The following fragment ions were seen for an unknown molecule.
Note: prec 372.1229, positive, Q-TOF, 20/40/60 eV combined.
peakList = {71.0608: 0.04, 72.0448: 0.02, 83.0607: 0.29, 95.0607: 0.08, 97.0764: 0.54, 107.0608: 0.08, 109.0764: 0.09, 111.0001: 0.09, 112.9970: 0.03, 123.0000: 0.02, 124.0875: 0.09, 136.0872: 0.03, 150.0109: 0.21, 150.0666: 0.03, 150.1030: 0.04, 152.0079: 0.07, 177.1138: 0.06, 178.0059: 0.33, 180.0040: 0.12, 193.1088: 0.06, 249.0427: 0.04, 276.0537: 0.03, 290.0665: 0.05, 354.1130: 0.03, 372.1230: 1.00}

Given [M+H]+, one obtains M = 372.1229 - 1.0073 = 371.1156 Da.
How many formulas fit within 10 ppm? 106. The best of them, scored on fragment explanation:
C14H19FN5O4P -0.7 ppm, 88%
C15H19ClFN5O3 -1.1 ppm, 85%
C18H18ClN5O2 +1.9 ppm, 88%
C17H18N5O3P +2.4 ppm, 89%
Although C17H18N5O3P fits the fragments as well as C18H18ClN5O2 does, the formula is C18H18ClN5O2 (+1.9 ppm, RDBE 12).
Which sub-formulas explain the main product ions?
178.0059 C9H5ClNO+, loss of C9H14N4O
150.0109 C8H5ClN+, loss of C10H14N4O2
124.0875 C6H10N3+, loss of C12H9ClN2O2
111.0001 C6H4Cl+, loss of C12H15N5O2
109.0764 C6H9N2+, loss of C12H10ClN3O2
97.0764 C5H9N2+, loss of C13H10ClN3O2
83.0607 C4H7N2+, loss of C14H12ClN3O2
Conclusion: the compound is Cn1ccnc1C1CNCCN1C(=O)c1cc(-c2cccc(Cl)c2)no1, formula C18H18ClN5O2.
